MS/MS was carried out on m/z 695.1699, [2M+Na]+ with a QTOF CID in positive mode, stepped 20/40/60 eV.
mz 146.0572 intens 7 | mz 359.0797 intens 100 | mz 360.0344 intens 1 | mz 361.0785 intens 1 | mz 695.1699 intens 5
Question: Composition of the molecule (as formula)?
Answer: C14H16N4O4S
Question: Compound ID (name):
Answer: 4-(3,4-dihydro-2H-1,5-benzodioxepine-7-sulfonyl)-4H,5H,6H,7H-[1,2,4]triazolo[1,5-a]pyrimidine
Question: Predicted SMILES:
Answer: O=S(=O)(c1ccc2c(c1)OCCCO2)N1CCCn2ncnc21
